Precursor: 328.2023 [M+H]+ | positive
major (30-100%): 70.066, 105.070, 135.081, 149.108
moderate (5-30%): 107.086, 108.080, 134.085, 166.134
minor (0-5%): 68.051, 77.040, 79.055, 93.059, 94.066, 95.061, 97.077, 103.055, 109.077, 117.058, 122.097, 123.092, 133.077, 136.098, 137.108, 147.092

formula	C19H25N3O2
diagnostic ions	70.066 = pyrrolinium (proline/pyrrolidine immonium)
groups	amide, methoxy, benzene ring, pyrrolidine, pyrazole
smiles	COc1ccc(C)cc1CC(=O)N1CCCC1c1c(C)n[nH]c1C
instrument	Bruker timsTOF Pro 2
collision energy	40 eV
ccs	175.4
